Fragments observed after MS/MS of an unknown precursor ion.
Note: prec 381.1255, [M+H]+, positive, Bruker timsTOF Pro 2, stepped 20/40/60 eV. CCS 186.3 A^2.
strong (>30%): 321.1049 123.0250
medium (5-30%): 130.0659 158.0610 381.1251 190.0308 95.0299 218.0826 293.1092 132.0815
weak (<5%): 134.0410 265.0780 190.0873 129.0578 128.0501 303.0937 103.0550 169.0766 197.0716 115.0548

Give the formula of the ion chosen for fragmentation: C21H18FN2O4+. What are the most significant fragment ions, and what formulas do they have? 321.1049 C19H14FN2O2+; 293.1092 C18H14FN2O+; 190.0308 C10H5FNO2+; 134.0410 C8H5FN+; 95.0299 C6H4F+. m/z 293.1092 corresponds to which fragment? C18H14FN2O+. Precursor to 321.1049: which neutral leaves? C2H4O2. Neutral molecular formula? C21H17FN2O4. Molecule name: methyl 1-[5-(4-fluorophenyl)-1,2-oxazole-3-carbonyl]-1,2,3,4-tetrahydroquinoline-4-carboxylate. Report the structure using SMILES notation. COC(=O)C1CCN(C(=O)c2cc(-c3ccc(F)cc3)on2)c2ccccc21.
